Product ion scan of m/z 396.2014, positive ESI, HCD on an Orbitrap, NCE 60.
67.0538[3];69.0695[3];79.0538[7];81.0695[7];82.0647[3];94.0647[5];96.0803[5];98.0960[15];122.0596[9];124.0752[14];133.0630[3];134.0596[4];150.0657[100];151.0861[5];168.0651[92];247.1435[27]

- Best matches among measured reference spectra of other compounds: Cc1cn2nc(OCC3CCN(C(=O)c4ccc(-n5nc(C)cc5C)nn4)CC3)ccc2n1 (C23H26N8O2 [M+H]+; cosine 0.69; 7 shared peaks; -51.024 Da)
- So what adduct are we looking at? [M+H]+
- Formula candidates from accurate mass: C15H29F4NO6 (+2.6 ppm), C21H33NO2S2 (-2.9 ppm), C17H30FNO8 (-3.6 ppm), C21H25N5O3 (-4.1 ppm); 34 CHNOPSFCl formulas within 5 ppm
- What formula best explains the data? C21H25N5O3
- Notes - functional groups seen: amide, piperidine, imidazole
- Suggested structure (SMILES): C(=O)(c1noc2c1CCCC2)N1CCC(COc2ccc3nc(C)cn3n2)CC1
